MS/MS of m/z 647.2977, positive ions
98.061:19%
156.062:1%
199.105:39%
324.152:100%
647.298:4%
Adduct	[2M+H]+
Formula	C16H19F2N3O2
Smiles	O=C1CCCC(C(=O)N2CCN(c3c(F)cccc3F)CC2)N1
Instrument	Bruker timsTOF Pro 2
Collision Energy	stepped 20/40/60 eV
Ccs	243.9
